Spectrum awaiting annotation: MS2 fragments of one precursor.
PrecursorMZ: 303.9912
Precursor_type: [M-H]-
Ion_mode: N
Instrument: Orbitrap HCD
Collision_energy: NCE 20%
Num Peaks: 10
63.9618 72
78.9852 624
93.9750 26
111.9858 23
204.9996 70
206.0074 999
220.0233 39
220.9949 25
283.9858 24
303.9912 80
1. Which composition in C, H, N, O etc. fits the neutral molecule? C11H9F2NO3S2
2. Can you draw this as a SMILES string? CS(=O)(=O)Nc1sccc1Oc1ccc(F)cc1F
